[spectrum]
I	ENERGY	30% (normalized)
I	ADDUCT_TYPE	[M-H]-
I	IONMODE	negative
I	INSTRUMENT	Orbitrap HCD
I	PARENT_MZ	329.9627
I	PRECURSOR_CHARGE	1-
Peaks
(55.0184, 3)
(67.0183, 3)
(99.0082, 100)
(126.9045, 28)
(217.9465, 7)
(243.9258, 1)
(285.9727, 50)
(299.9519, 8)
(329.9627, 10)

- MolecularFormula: C11H10INO3
- Functional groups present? carboxylic acid; lactam; benzene ring
- Suggested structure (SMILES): c1cc(I)ccc1N1CC(C(=O)O)CC1=O
